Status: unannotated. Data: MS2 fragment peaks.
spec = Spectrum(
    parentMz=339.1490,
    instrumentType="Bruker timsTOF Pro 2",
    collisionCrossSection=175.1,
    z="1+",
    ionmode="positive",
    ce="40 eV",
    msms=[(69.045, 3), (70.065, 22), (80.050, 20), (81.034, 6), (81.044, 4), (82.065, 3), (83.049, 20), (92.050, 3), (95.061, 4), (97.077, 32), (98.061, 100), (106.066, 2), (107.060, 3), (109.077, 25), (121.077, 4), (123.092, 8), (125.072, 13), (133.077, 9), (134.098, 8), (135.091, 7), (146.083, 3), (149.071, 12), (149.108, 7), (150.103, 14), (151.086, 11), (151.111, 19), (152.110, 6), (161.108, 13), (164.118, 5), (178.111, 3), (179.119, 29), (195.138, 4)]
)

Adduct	[M+H]+
Formula	C15H22N4O3S
Rdbe	7
Smiles	CCn1cc(C2OCCCC2NS(=O)(=O)CC2(C#N)CC2)cn1
Name	1-(1-cyanocyclopropyl)-N-[(2R,3S)-2-(1-ethyl-1H-pyrazol-4-yl)oxan-3-yl]methanesulfonamide
